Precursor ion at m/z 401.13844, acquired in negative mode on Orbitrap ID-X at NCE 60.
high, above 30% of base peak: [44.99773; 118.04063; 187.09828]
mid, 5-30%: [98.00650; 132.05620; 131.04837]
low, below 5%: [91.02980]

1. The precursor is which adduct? [M+HCOO]-
2. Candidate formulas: C9H21F5N6OS (-4.3 ppm), C17H20N6OS (-4.8 ppm), C11H19F3N6O4 (-4.9 ppm); 39 CHNOPSFCl formulas within 5 ppm
3. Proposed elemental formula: C17H20N6OS
4. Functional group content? nitrile, urea, pyridine, piperazine, thiazole
5. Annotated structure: Cc1csc(C(C)NC(=O)N2CCN(c3ccc(C#N)cn3)CC2)n1
